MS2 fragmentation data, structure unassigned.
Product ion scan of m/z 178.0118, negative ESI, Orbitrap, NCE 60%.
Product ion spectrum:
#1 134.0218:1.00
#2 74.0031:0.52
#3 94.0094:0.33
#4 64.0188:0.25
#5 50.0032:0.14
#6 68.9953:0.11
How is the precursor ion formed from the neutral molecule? [M-H]-. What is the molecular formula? C6H4F3NO2. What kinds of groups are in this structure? carboxylic acid; trifluoromethyl. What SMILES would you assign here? O=C(O)c1c[nH]c(C(F)(F)F)c1. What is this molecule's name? 5-(trifluoromethyl)-1H-pyrrole-3-carboxylic acid.
